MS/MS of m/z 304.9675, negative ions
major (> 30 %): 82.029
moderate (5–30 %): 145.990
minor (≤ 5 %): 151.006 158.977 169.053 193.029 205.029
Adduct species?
[M-H]-
Candidate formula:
C9H8Cl2N4O2S
What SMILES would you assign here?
O=S(=O)(Cc1c(Cl)cccc1Cl)Nc1nnc[nH]1
Proper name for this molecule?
1-(2,6-dichlorophenyl)-N-(4H-1,2,4-triazol-3-yl)methanesulfonamide
Instrument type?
Bruker timsTOF Pro 2
Which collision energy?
40 eV
CCS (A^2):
154.6
